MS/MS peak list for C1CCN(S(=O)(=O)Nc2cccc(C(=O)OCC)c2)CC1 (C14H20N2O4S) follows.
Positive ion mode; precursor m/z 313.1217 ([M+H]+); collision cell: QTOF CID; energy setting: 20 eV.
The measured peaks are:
84.080:48 92.050:6 120.045:100 148.043:53 164.071:43 165.078:34 176.131:10 177.138:6 181.991:12 203.118:10 221.128:6 249.160:10 267.080:67 285.091:20 313.122:37
Ion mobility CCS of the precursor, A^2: 170.9
